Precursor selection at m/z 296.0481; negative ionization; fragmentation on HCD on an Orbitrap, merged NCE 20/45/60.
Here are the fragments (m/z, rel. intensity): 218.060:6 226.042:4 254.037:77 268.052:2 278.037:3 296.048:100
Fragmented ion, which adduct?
[M-H]-
State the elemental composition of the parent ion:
C17H11ClNO2-
Formula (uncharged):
C17H12ClNO2
What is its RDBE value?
12
Which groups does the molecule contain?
ketone; benzene ring; pyridine; aryl chloride
Deduced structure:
CC(=O)c1c(-c2ccccc2)c2cc(Cl)ccc2[nH]c1=O
